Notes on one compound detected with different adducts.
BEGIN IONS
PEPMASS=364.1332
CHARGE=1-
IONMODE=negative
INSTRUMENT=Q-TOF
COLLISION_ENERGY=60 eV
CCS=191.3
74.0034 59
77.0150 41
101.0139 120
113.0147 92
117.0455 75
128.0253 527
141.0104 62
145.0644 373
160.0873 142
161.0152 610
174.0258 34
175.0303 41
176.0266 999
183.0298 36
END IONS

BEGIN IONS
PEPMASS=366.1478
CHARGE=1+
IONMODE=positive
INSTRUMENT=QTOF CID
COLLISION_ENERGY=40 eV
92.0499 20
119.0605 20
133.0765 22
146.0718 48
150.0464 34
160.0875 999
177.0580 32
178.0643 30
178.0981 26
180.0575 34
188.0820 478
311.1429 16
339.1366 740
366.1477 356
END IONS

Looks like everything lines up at 365.1405 from 364.1332 as [M-H]-; 365.1405 from 366.1478 as [M+H]+ neutral.
1. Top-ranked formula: C18H16FN7O
2. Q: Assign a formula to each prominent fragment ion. from the [M+H]+ precursor, 188.0820 C10H10N3O+, 177.0580 C8H6FN4+, 160.0875 C9H10N3+, 146.0718 C8H8N3+
3. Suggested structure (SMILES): Cc1cc(C(=O)Nc2ccc(-n3cncn3)c(F)c2)c2c(C)nn(C)c2n1
4. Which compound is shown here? N-[3-fluoro-4-(1H-1,2,4-triazol-1-yl)phenyl]-1,3,6-trimethyl-1H-pyrazolo[3,4-b]pyridine-4-carboxamide
